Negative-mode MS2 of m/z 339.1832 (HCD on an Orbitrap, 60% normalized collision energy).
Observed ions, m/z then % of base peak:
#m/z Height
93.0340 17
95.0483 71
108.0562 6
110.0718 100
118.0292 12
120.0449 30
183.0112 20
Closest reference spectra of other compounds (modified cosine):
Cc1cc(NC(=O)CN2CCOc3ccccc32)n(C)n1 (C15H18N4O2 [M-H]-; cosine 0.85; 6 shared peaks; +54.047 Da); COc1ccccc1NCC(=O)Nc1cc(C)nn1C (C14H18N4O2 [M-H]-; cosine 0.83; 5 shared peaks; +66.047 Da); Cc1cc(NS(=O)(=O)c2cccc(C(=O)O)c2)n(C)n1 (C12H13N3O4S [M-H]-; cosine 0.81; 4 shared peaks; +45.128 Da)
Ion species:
[M-H]-
Mass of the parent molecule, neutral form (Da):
340.1899
Empirical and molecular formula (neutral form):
C19H24N4O2
Peak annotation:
120.0449 C7H6NO-, 118.0292 C7H4NO-, 110.0718 C5H8N3-, 95.0483 C4H5N3-, 93.0340 C6H5O-
Resolved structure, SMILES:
Cc1cc(NC(=O)NC2CC3(CCCC3)Oc3ccccc32)n(C)n1
Identified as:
1-{3,4-dihydrospiro[1-benzopyran-2,1'-cyclopentan]-4-yl}-3-(1,3-dimethyl-1H-pyrazol-5-yl)urea
